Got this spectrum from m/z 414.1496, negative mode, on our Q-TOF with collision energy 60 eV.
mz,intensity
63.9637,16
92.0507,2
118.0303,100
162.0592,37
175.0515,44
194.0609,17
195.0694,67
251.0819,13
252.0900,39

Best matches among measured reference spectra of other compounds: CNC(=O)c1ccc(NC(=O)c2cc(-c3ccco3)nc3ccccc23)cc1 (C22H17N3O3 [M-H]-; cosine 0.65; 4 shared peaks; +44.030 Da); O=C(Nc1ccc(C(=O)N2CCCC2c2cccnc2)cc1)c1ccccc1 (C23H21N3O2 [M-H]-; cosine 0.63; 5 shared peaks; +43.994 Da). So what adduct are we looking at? [M-H]-. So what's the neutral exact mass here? 415.1566. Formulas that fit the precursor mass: C21H25N3O4S (+0.7 ppm), C17H29Cl2F2N3O2 (-8.7 ppm), C17H31Cl2NO6 (+9.7 ppm); 143 CHNOPSFCl formulas within 10 ppm. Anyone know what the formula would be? C21H25N3O4S. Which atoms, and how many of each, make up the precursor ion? C21H24N3O4S-. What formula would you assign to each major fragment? 252.0900 C15H12N2O2-, 175.0515 C9H7N2O2-, 118.0303 C7H4NO-. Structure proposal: CNC(=O)c1ccc(NC(=O)c2cccc(S(=O)(=O)N3CCCCCC3)c2)cc1.
